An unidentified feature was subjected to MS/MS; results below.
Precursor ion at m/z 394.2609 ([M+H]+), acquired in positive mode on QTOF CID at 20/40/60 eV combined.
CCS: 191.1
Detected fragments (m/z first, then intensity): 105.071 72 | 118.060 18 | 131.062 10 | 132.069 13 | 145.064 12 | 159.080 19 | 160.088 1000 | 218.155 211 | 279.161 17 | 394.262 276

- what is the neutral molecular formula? C23H31N5O
- What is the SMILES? c12ncc(CNCc3ccccc3CN3CC(C)OC(C)C3)cc1c(C)nn2C
